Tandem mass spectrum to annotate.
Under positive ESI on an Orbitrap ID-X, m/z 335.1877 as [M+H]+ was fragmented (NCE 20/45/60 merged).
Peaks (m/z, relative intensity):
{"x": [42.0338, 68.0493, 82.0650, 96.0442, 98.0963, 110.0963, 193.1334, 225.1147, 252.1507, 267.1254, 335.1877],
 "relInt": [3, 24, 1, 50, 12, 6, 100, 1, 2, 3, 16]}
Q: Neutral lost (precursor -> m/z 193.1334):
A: C6H7FN2O
Q: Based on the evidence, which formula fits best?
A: C17H23FN4O2
Q: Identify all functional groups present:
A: tertiary amine; piperidine; pyrimidine; aryl fluoride
Q: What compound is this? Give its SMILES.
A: Cc1cc(CN2CCC(COc3nc(C)nc(C)c3F)CC2)on1
